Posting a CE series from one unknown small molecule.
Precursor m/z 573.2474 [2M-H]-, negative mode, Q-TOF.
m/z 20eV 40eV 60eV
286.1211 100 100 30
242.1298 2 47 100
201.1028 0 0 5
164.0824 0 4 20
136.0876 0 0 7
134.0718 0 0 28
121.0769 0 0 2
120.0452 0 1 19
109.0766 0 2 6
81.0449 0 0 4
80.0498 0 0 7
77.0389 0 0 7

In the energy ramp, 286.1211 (C15H16N3O3-) starts as the base peak and 242.1298 (C14H16N3O-) ends as it.
What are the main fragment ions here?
286.1211 C15H16N3O3-, 242.1298 C14H16N3O-, 164.0824 C8H10N3O-, 134.0718 C7H8N3-, 120.0452 C7H6NO-
Q: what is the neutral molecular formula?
C15H17N3O3
Annotation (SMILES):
Cn1cc(CCCNC(=O)c2cccc(C(=O)O)c2)cn1
